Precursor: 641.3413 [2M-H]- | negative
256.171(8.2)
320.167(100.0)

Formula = C18H24FNO3
Smiles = c1(C(=O)O)ccc(CCC(=O)NC(C)C2CCC(F)CC2)cc1
Instrument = Bruker timsTOF Pro 2
Collision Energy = 40 eV
Ccs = 249.2
